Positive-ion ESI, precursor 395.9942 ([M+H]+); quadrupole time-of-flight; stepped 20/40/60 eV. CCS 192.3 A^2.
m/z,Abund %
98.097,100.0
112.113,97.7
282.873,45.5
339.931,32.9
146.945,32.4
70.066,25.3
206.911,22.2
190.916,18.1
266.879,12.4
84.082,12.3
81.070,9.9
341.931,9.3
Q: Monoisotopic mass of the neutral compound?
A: 394.9861
Q: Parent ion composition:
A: C13H19BrNO4S2+
Q: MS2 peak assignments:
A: 339.931 C9H11BrNO4S2+, 282.873 C6H4BrO4S2+, 112.113 C7H14N+, 98.097 C6H12N+, 70.066 C4H8N+
Q: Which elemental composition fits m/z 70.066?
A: C4H8N+
Q: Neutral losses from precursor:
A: C4H8 (butene) to 339.931
Q: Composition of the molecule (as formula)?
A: C13H18BrNO4S2
Q: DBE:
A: 5
Q: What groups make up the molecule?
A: ester; methoxy; sulfonamide; thiophene; aryl bromide
Q: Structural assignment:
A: COC(=O)c1cc(Br)c(S(=O)(=O)N(CC(C)C)C2CC2)s1
